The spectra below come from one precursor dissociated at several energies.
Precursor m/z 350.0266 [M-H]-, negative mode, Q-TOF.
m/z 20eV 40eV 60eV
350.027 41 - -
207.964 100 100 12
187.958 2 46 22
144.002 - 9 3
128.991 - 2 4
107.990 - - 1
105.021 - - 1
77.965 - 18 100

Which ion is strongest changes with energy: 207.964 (C6H4ClFNO2S-) at the low end, 77.965 (NO2S-) at the high end.
Neutral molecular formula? C13H15ClFNO5S. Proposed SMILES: O=C(O)C1(CNS(=O)(=O)c2cccc(Cl)c2F)CCOCC1.
